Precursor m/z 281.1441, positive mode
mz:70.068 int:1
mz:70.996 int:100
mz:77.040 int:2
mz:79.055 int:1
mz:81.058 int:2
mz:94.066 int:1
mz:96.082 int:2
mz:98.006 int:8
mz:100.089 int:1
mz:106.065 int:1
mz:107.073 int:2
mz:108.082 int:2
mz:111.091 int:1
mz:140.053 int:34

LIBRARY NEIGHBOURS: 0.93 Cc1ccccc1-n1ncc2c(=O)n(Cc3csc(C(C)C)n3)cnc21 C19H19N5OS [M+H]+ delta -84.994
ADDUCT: [M+H]+
CANDIDATE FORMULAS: C10H18F6N2 (-2.1 ppm), C18H17FN2 (-2.7 ppm), C13H20N4OS (+3.7 ppm), C15H21ClN2O (+9.2 ppm), C14H21N2O2P (+9.8 ppm); 20 CHNOPSFCl formulas within 10 ppm
FORMULA: C13H20N4OS
FRAGMENTS: 140.053 C7H10NS+; 98.006 C4H4NS+
SMILES: CC(C)Cc1nnc(NCc2csc(C(C)C)n2)o1
INSTRUMENT: Bruker timsTOF Pro 2
COLLISION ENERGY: 60 eV
